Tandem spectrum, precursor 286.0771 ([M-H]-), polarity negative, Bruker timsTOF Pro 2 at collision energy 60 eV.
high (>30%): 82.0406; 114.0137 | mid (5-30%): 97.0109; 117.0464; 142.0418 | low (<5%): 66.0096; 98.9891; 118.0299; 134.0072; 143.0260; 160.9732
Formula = C13H13N5OS
Fragments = 117.0464 C7H5N2-; 114.0137 C3H4N3S-; 82.0406 C3H4N3-; 66.0096 C2N3-
Smiles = CC(Sc1nncn1C)C(=O)Nc1ccc(C#N)cc1
